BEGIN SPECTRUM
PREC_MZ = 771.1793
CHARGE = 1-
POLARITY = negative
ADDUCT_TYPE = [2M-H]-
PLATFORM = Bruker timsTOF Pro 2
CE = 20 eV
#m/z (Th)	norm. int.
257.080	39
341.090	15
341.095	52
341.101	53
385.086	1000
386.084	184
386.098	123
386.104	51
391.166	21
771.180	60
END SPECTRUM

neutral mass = 386.0936
formula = C19H18N2O5S
